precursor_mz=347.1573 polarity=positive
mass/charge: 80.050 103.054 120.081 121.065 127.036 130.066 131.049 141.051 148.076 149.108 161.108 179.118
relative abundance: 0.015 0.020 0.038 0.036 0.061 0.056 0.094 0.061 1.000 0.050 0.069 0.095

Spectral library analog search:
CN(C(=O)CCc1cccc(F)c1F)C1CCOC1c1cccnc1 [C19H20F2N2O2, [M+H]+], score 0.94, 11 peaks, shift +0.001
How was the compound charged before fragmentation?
[M+H]+
Possible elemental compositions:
C19H20F2N2O2 (+2.1 ppm), C12H17F3N8O (+6.6 ppm), C14H18F4N6 (-8.3 ppm), C12H25F2N2O5P (+9.0 ppm); 67 CHNOPSFCl formulas within 10 ppm
Q: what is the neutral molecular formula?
C19H20F2N2O2
Which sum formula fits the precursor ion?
C19H21F2N2O2+
Label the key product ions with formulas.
179.118 C10H15N2O+, 161.108 C10H13N2+, 149.108 C9H13N2+, 148.076 C9H10NO+, 141.051 C8H7F2+, 131.049 C9H7O+, 130.066 C9H8N+, 127.036 C7H5F2+
Propose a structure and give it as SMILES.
CN(C(=O)CCc1ccc(F)cc1F)C1CCOC1c1cccnc1
Instrument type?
Bruker timsTOF Pro 2
CE:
40 eV
Collision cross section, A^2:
172.6
